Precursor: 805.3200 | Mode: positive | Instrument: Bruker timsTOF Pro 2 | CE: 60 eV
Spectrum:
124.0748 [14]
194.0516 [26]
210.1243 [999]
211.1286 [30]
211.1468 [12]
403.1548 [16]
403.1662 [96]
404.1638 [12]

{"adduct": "[2M+H]+", "formula": "C19H23ClN6O2", "fragments": "210.1243 C10H16N3O2+", "smiles": "Cn1c(CN2CCC(C3(C)NC(=O)NC3=O)CC2)nnc1-c1ccc(Cl)cc1"}
